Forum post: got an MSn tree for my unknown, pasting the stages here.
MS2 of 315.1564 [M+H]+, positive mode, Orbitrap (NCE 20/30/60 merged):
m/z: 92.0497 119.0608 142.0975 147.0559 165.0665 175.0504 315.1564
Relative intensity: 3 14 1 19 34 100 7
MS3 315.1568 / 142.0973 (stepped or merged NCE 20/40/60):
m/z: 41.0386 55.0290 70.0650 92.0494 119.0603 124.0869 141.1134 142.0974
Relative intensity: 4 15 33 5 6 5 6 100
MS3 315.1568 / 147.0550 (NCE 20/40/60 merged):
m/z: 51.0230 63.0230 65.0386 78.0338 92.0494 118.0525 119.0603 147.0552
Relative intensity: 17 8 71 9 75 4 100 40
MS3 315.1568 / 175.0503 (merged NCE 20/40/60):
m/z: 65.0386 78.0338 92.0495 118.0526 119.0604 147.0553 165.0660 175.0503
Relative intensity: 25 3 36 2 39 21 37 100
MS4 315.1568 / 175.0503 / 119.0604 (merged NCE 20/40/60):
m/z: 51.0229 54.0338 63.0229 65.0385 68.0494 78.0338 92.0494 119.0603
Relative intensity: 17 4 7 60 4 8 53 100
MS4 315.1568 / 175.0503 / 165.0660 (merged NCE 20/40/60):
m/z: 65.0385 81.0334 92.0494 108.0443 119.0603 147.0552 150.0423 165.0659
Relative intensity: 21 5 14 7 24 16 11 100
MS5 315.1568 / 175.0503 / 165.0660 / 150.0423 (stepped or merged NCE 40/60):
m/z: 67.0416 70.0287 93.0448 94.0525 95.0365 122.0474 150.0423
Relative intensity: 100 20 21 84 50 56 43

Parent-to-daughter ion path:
C15H19N6O2+, minus C7H12N4O gives C8H7N2O+
C15H19N6O2+, minus C6H12N4 gives C9H7N2O2+, minus C2O2 gives C7H7N2+
Empirical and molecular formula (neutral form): C15H18N6O2
Elucidated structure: CC(C)c1n[nH]c(CNC(=O)c2ccc3[nH]c(=O)n(C)c3c2)n1
